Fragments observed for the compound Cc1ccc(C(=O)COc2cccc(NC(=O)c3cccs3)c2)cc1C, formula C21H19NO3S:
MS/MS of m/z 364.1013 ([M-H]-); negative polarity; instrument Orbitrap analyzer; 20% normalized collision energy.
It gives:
Product m/z	82.9953	92.0497	133.0648	134.0237	217.0186	280.0959	292.0059	364.0990
abundance	0.30	0.17	0.20	0.17	0.48	0.19	0.35	1.00
